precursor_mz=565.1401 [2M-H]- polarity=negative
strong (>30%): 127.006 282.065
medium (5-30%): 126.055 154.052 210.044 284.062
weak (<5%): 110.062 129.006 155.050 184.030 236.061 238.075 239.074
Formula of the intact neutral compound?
C12H14ClN3O3
MS2 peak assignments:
282.065 C12H13ClN3O3-; 154.052 C7H8NO3-; 127.006 C5H4ClN2-
Structural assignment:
N1(CC(=O)Nc2ccc(Cl)cn2)CCCC1C(=O)O
Compound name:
1-{[(5-chloropyridin-2-yl)carbamoyl]methyl}pyrrolidine-2-carboxylic acid
Instrument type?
Bruker timsTOF Pro 2
Collision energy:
40 eV
